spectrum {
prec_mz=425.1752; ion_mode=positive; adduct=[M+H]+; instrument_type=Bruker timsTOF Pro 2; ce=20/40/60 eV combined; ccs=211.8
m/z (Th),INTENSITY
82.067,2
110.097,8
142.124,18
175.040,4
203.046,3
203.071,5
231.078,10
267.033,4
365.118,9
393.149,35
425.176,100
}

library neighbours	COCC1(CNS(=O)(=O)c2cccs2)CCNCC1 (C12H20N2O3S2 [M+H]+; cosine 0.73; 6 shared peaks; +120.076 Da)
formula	C20H28N2O6S
precursor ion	C20H29N2O6S+
fragments	393.149 C19H25N2O5S+; 365.118 C17H21N2O5S+; 203.071 C12H11O3+; 142.124 C8H16NO+; 110.097 C7H12N+
neutral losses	CH4O (methanol) to 393.149
smiles	CCOC(=O)c1oc2ccc(S(=O)(=O)NCC3(COC)CCNCC3)cc2c1C
